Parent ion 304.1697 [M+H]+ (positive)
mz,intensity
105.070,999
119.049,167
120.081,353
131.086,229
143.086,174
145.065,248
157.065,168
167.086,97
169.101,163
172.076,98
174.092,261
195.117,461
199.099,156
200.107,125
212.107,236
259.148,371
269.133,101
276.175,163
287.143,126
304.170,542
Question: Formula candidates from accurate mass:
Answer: C21H21NO (+0.4 ppm), C13H22F5NO (+0.9 ppm), C11H19F2N7O (+1.7 ppm); 10 CHNOPSFCl formulas within 5 ppm
Question: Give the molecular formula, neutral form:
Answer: C21H21NO
Question: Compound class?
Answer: Piperidinones
Question: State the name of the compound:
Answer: Ubiquitin Isopeptidase Inhibitor II, F6
Question: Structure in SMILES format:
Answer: Cc1ccc(C=C2CNCC(=Cc3ccc(C)cc3)C2=O)cc1
Question: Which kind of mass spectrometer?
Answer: Orbitrap ID-X
Question: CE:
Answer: 20% (normalized)
